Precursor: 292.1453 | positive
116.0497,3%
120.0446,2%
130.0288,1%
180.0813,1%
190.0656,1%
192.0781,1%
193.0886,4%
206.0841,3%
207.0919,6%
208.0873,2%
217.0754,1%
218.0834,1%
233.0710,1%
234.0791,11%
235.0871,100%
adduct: [M+H]+
formula: C18H17N3O
fragments: 235.0871 C15H11N2O+, 234.0791 C15H10N2O+, 207.0919 C14H11N2+, 206.0841 C14H10N2+, 193.0886 C14H11N+
groups: amide, aniline nitrogen, nitrile, benzene ring
smiles: N#Cc1ccccc1CNc1ccccc1C(=O)NC1CC1
instrument: Bruker timsTOF Pro 2
collision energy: 40 eV
ccs: 167.9
